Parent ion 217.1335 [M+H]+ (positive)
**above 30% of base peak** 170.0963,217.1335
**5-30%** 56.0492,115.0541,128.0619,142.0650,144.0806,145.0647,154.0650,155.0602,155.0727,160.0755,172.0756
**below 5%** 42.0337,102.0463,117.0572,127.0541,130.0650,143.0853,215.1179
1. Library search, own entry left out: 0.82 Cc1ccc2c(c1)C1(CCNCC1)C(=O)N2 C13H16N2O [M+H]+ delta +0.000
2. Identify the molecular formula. C13H16N2O
3. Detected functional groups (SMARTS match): lactam; secondary amine; benzene ring; piperidine
4. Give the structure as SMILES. Cc1ccc2c(c1)NC(=O)C21CCNCC1
5. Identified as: 6-Methylspiro[indoline-3,4'-piperidin]-2-one
6. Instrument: Orbitrap ID-X, MSn scans merged into one pseudo-MS2
7. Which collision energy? merged NCE 20/40/45/60
